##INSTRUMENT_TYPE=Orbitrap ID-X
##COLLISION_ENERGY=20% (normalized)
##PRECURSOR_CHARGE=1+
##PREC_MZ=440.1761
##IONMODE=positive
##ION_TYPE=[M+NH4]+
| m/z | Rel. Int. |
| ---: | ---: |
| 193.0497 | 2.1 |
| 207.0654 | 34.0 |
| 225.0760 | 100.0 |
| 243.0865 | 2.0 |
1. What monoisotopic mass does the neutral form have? 422.1424
2. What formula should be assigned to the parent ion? C17H30NO12+
3. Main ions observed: 225.0760 C11H13O5+, 207.0654 C11H11O4+
4. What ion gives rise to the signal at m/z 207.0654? C11H11O4+
5. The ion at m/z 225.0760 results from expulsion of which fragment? C6H17NO7
6. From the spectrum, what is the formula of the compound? C17H26O12
7. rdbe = 5
8. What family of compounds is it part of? Lipids and lipid-like molecules > Prenol lipids > Terpene glycosides
9. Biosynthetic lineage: Terpenoids > Monoterpenoids
10. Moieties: ester, alcohol, methoxy, glycoside
11. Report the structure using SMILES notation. COC(=O)C1=COC(OC2OC(CO)C(O)C(O)C2O)C2C1(O)CC(O)C2(C)O
12. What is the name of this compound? Lamiide
13. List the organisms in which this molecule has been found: Phyla dulcis, Phlomis linearis, Phlomis aurea, Penstemon strictus, among others
